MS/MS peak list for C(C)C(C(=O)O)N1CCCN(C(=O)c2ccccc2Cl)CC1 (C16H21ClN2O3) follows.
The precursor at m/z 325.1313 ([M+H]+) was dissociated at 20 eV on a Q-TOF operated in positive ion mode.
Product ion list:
Dominant, above 30% of base peak at m/z 325.132 [C16H22ClN2O3+]	279.127 [C15H20ClN2O+].
Intermediate, 5-30% at m/z 196.054 [C10H11ClNO+]	138.995 [C7H4ClO+].
Minor, below 5% at m/z 282.090 [C14H17ClNO3+]	222.069 [C12H13ClNO+]	208.053 [C11H11ClNO+]	142.087 [C7H12NO2+]	141.139 [C8H17N2+].
